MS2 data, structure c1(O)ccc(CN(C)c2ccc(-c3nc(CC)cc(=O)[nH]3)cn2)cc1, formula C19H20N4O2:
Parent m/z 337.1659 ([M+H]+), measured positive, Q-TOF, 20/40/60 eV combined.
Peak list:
#MZ,Abund
77.038,136
79.054,24
98.061,47
107.049,839
134.072,135
187.098,24
204.113,37
214.099,21
215.093,32
216.101,43
231.125,999
243.124,75
337.167,340
CCS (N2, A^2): 186.3
